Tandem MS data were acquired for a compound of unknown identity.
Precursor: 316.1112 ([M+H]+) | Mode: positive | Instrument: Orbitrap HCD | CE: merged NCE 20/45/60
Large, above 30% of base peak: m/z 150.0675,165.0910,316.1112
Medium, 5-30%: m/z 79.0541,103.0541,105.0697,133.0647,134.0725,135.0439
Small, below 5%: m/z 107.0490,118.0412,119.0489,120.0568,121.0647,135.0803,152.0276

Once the [M+H]+ adduct is accounted for, M = 316.1112 - 1.0073 = 315.1039 Da.
24 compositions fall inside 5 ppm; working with C16H17N3O2S (-0.7 ppm; RDBE 10).
Breaking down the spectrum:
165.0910 C10H13O2+, loss of C6H5N3S
150.0675 C9H10O2+, loss of C7H8N3S
134.0725 C9H10O+, loss of C7H8N3OS
133.0647 C9H9O+, loss of C7H9N3OS
105.0697 C8H9+, loss of C8H9N3O2S
Substructures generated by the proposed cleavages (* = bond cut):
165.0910 *CCc1ccc(OC)c(OC)c1
150.0675 *Cc1ccc(OC)c(OC)c1
The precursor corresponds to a C16H17N3O2S species with structure COc1ccc(CCNc2ncnc3sccc23)cc1OC.
